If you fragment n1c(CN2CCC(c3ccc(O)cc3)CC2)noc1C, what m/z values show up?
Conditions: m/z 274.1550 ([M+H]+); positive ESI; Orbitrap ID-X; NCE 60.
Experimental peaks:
42.0337 (20), 44.0493 (67), 67.0287 (3), 70.0648 (100), 91.0539 (12), 95.0600 (3), 107.0488 (12), 119.0488 (65), 119.0853 (4), 132.0567 (3), 147.0801 (8)
